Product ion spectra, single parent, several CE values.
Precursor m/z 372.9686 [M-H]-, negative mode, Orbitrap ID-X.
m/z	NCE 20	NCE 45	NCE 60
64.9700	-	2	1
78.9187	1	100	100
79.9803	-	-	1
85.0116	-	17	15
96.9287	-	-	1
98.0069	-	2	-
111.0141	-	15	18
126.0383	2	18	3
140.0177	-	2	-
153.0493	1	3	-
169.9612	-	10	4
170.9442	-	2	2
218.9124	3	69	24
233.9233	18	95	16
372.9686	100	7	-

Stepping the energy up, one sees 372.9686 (C13H14BrN2O2S2-) lose its lead to 78.9187 (Br-).
1. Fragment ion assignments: 233.9233 C6H5BrNO2S-, 218.9124 C6H4BrO2S-, 126.0383 C6H8NS-, 111.0141 C5H5NS-, 78.9187 Br-
2. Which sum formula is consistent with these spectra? C13H15BrN2O2S2
3. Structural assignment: O=S(=O)(NCCc1sc(C)nc1C)c1ccc(Br)cc1
